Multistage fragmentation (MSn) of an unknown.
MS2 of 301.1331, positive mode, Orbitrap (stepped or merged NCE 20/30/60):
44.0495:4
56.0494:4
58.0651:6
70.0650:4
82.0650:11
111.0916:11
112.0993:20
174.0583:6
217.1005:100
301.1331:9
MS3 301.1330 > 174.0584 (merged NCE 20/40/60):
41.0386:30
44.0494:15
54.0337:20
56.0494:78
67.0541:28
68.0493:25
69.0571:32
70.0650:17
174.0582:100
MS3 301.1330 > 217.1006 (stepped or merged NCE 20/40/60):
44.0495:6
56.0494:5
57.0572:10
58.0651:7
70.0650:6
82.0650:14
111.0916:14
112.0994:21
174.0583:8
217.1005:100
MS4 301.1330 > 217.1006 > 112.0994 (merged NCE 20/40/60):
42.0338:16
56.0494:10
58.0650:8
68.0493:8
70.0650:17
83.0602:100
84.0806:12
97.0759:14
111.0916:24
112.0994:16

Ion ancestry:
C12H21N4O3S+ -(C5H9N3O)-> C7H12NO2S+
C12H21N4O3S+ -(C3H4N2O)-> C9H17N2O2S+ -(C3H5O2S)-> C6H12N2+
Adduct: [M+H]+
Formula: C12H20N4O3S
Smiles: Cc1nc(CN2CCCN(S(=O)(=O)C3CC3)CC2)no1
